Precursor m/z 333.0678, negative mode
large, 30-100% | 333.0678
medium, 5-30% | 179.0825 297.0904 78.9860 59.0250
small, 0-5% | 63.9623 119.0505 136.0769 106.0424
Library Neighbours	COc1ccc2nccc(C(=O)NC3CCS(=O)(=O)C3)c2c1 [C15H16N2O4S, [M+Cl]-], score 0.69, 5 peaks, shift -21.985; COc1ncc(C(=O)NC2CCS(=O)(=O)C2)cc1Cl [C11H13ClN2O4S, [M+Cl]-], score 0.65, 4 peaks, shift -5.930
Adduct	[M+Cl]-
Neutral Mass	298.0987
Candidate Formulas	C16H15ClN4 (-0.4 ppm), C13H18N2O4S (-1.1 ppm), C19H13F3 (+4.9 ppm); 21 CHNOPSFCl formulas within 5 ppm
Formula	C13H18N2O4S
Fragments	297.0904 C13H17N2O4S-, 179.0825 C9H11N2O2-, 136.0769 C8H10NO-, 119.0505 C8H7O-, 78.9860 CH3O2S-, 63.9623 O2S-, 59.0250 CH3N2O-
Smiles	c1(CCNC(=O)NC2CCS(=O)(=O)C2)ccc(O)cc1
Instrument	Orbitrap ID-X, MSn scans merged into one pseudo-MS2
Collision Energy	NCE 15/20/40/60 merged
